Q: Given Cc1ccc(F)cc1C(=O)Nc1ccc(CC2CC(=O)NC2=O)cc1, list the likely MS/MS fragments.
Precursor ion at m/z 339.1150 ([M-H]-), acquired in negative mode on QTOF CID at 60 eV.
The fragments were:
- [98.0244:100] "C4H4NO2-"
- [70.0304:40] "C3H4NO-"
- [163.1092:24]
- [109.0449:15] "C7H6F-"
- [300.0920:5]
